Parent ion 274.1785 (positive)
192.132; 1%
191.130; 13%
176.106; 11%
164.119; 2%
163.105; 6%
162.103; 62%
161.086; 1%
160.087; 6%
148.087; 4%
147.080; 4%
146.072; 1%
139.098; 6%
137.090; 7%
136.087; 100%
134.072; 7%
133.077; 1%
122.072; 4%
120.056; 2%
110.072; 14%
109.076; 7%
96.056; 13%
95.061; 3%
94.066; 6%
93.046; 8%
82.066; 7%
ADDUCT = [M+H]+
CANDIDATE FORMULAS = C12H23F4NO (-1.3 ppm), C12H24ClN5 (-2.9 ppm), C13H19N7 (+3.8 ppm), C17H23NO2 (-6.1 ppm); 9 CHNOPSFCl formulas within 10 ppm
FORMULA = C13H19N7
SMILES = Cc1cnc(N2CCN(Cc3n[nH]c(C)n3)CC2)nc1
INSTRUMENT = Bruker timsTOF Pro 2
COLLISION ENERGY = 40 eV
CCS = 168.4
